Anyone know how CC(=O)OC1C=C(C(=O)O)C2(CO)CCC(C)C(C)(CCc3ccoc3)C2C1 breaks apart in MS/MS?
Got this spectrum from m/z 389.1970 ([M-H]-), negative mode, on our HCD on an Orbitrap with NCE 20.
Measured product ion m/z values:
big peaks [30-100%]: 299.1634,329.1736. small peaks [0-5%]: 389.1943.
